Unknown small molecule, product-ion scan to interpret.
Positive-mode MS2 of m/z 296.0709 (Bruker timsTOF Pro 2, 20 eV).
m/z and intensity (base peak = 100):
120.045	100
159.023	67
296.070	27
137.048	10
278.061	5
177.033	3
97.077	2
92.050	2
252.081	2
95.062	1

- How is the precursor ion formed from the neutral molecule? [M+H]+
- What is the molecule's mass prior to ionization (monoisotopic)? 295.0627
- What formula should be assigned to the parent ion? C12H14N3O4S+
- Mass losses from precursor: H2O (water) to 278.061
- Give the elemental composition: C12H13N3O4S
- What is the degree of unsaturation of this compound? 8
- Annotated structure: Cc1nc(S(=O)(=O)Nc2ccc(C(=O)O)cc2)cn1C
